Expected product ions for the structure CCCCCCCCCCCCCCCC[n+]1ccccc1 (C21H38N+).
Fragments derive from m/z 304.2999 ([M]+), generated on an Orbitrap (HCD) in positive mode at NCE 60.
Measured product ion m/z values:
80.049|100 / 57.070|17 / 41.038|9 / 43.054|8 / 71.085|2
